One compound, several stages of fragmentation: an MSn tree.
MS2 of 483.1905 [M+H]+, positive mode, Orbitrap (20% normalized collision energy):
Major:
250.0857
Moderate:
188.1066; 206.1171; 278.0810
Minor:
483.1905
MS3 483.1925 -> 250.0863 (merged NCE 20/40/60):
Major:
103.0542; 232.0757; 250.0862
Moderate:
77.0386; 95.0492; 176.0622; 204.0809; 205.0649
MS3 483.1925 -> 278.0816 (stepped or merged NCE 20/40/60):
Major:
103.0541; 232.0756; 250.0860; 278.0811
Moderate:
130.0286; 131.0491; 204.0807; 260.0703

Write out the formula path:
C29H27N2O5+ -(C13H15NO3)-> C16H12NO2+
C29H27N2O5+ -(C12H15NO2)-> C17H12NO3+
formula: C29H26N2O5
smiles: C1(=O)c2ccccc2C(=O)N1C(Cc1ccccc1)C(=O)OC1C(=O)N(c2ccccc2)CC1(C)C
name: 4,4-dimethyl-2-oxo-1-phenyl-3-pyrrolidinyl 2-(1,3-dioxo-1,3-dihydro-2H-isoindol-2-yl)-3-phenylpropanoate
